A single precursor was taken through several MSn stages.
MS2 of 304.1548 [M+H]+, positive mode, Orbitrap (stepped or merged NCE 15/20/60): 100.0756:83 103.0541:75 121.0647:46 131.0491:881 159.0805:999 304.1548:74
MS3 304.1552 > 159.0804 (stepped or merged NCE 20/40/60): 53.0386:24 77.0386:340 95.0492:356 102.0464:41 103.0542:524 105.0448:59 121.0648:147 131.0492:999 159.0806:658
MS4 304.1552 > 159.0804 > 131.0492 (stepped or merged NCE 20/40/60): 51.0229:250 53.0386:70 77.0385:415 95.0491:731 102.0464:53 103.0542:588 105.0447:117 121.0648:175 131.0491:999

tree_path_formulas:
C17H22NO4+ -(C6H11NO3)-> C11H11O+ -(C2H4)-> C9H7O+
Q: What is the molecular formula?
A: C17H21NO4
Q: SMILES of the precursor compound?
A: N(C(=O)c1ccc(C2CCC2)cc1)C1(C(=O)O)CCOCC1
